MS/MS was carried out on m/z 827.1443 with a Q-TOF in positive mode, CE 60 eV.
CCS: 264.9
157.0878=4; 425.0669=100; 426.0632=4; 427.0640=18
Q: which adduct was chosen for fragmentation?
[2M+Na]+
Elemental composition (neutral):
C23H15ClN2O3
Detected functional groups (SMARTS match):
lactam; benzene ring; pyridine; aryl chloride
What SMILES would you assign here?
Cc1ccnc(N2C(=O)c3oc4ccc(Cl)cc4c(=O)c3C2c2ccccc2)c1
